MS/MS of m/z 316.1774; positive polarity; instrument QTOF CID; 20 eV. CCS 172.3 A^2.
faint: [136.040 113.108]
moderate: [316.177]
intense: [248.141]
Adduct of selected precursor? [M+H]+. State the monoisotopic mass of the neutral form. 315.1695. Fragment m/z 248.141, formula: C13H18N3O2+. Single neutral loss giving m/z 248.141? C3H4N2. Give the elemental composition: C16H21N5O2. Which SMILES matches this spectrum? CCN1CCN(C(=O)c2ccc(C)[nH]c2=O)CC1c1ncc[nH]1.
